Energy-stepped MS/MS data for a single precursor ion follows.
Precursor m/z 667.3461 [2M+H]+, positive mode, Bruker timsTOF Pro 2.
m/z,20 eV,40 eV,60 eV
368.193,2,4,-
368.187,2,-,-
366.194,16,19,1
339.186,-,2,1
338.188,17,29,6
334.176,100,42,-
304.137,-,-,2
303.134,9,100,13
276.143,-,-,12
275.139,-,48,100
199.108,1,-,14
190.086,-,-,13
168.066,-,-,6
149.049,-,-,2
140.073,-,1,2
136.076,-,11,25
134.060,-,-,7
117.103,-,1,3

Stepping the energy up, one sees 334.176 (C17H24N3O4+) lose its lead to 275.139 (C15H19N2O3+).
Formula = C17H23N3O4
Smiles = CCN(CC(=O)NC)C(=O)C1CC(=O)N(c2ccc(OC)cc2)C1
